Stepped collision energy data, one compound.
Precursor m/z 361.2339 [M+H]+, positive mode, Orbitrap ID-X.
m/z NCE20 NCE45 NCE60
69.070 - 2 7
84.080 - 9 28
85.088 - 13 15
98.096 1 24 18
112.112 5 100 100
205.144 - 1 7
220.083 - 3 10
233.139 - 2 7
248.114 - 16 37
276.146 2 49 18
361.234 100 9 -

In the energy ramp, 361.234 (C18H29N6O2+) starts as the base peak and 112.112 (C7H14N+) ends as it.
Question: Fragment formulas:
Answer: 276.146 C13H18N5O2+, 248.114 C11H14N5O2+, 220.083 C9H10N5O2+, 112.112 C7H14N+, 98.096 C6H12N+, 85.088 C5H11N+, 84.080 C5H10N+
Question: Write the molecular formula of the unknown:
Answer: C18H28N6O2
Question: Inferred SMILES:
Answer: Cn1c(=O)[nH]c(=O)c2c1nc(N1CCCCC1)n2CCN1CCCCC1
